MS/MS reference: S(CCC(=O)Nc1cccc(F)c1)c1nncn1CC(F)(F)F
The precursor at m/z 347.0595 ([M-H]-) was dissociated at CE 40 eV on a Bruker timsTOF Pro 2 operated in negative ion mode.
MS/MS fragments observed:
mz	rel. int.	assignment
141.9882	100	C4HFN3S-
161.9945	33	C4H2F2N3S-
182.0007	25	C4H3F3N3S-
150.0286	19	C4H3F3N3-
130.0230	3
CCS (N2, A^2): 176.6
